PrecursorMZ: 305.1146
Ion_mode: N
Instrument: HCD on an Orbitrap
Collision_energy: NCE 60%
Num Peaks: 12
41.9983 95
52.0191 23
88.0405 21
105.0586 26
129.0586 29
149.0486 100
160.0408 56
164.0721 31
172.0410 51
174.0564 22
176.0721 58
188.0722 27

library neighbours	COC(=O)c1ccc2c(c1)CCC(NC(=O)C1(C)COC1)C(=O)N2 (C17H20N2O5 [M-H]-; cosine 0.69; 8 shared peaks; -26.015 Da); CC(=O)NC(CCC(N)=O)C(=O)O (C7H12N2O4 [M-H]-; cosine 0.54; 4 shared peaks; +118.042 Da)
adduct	[M-H]-
formula	C15H18N2O5
precursor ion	C15H17N2O5-
fragments	176.0721 C10H10NO2-, 149.0486 C8H7NO2-, 41.9983 CNO-
diagnostic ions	41.9983 = cyanate
smiles	O=C(NC1CCc2cc(C(=O)OC)ccc2NC1=O)C(C)O
